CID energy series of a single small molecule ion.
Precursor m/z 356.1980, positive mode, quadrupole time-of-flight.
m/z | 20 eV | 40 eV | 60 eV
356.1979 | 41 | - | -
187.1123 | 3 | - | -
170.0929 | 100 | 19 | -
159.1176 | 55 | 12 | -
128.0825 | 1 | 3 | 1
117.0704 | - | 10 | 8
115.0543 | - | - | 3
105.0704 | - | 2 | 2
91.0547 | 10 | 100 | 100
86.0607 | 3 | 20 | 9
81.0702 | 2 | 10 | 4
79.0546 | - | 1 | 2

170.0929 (C7H12N3O2+) dominates at low energy and 91.0547 (C7H7+) at high energy.
Adduct: [M+H]+
Fragments: 170.0929 C7H12N3O2+; 159.1176 C12H15+; 117.0704 C9H9+; 91.0547 C7H7+; 86.0607 C4H8NO+
Formula: C20H25N3O3
Smiles: Cc1nc(C2CN(C(=O)C3CCC(c4ccccc4)CC3)CCO2)no1
Name: 2-(5-methyl-1,2,4-oxadiazol-3-yl)-4-(4-phenylcyclohexanecarbonyl)morpholine
